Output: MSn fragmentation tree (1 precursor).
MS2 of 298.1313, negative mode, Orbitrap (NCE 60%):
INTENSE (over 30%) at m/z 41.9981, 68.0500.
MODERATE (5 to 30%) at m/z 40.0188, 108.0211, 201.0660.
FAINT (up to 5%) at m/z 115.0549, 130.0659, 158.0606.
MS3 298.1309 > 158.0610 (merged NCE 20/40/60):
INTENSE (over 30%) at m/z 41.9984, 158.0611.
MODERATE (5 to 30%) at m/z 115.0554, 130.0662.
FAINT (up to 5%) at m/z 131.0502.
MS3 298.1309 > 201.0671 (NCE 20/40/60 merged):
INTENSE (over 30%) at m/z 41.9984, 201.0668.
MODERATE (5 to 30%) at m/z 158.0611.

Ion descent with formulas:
C15H16N5O2- -(C5H8N4O)-> C10H8NO-
C15H16N5O2- -(C4H7N3)-> C11H9N2O2-
What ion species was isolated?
[M-H]-
Proposed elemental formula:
C15H17N5O2
Suggested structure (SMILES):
CCn1nncc1C(=O)N1Cc2ccccc2CC1C(N)=O
